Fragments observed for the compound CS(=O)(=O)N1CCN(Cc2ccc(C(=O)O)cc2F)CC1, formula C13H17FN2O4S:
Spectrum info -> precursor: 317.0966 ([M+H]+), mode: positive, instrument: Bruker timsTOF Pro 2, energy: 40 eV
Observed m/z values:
83.061 4 C4H7N2+
125.040 46 C7H6FO+
153.035 100 C8H6FO2+
196.077 26 C10H11FNO2+
